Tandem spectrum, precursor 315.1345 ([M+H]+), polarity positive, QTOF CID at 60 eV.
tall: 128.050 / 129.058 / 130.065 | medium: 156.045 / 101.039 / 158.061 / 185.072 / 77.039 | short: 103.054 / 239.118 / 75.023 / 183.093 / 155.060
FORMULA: C17H18N2O4
SMILES: COCC1(C(=O)O)CCN(C(=O)c2ccc3cccnc3c2)C1
